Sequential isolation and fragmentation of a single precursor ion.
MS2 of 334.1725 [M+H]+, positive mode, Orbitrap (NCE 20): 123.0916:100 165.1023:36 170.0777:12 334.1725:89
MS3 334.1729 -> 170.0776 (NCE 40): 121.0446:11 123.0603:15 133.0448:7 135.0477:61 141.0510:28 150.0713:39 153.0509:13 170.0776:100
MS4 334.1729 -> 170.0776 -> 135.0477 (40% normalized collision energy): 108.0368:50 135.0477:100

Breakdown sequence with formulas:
C18H22F2N3O+ -(C9H12N2O)-> C9H10F2N+ -(CH4F)-> C8H6FN+
Determine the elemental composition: C18H21F2N3O. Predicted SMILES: Cc1n[nH]c(C)c1C(C)CC(=O)N1CCc2c(F)ccc(F)c2C1.
